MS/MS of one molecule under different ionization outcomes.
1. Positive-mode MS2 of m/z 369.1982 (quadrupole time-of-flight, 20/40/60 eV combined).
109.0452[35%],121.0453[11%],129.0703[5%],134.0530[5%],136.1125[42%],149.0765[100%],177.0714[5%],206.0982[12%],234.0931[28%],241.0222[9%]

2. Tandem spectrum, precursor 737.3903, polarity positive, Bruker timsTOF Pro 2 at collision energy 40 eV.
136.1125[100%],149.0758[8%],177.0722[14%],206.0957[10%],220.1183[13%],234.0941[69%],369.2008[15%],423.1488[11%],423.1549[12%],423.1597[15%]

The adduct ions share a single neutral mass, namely 368.1909 from 369.1982 as [M+H]+; 368.1915 from 737.3903 as [2M+H]+.
Molecular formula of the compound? C22H25FN2O2
Peak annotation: from the [M+H]+ precursor, 234.0931 C13H13FNO2+, 206.0982 C12H13FNO+, 149.0765 C10H10F+, 136.1125 C9H14N+, 109.0452 C7H6F+
Proposed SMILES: Cc1cc(C)c(NC(=O)CNC(=O)C2(c3cccc(F)c3)CCC2)c(C)c1
Proper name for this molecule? 2-{[1-(3-fluorophenyl)cyclobutyl]formamido}-N-(2,4,6-trimethylphenyl)acetamide
